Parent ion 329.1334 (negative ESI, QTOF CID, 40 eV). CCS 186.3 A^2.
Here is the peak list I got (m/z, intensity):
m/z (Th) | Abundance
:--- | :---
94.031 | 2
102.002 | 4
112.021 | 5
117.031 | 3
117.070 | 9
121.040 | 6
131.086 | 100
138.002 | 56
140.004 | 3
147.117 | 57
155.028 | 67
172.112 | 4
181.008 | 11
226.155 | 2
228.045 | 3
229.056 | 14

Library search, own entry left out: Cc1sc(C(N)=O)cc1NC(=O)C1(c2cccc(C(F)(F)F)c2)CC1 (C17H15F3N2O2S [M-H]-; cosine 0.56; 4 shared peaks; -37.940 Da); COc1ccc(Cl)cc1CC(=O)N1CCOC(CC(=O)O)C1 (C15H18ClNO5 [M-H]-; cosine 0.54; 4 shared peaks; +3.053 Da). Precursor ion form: [M-H]-. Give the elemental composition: C18H22N2O2S. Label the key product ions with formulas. 155.028 C6H7N2OS-, 147.117 C11H15-, 131.086 C10H11-. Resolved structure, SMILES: CCC(C)C(C(=O)Nc1cc(C(N)=O)sc1C)c1ccccc1. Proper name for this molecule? 5-methyl-4-(3-methyl-2-phenylpentanamido)thiophene-2-carboxamide.
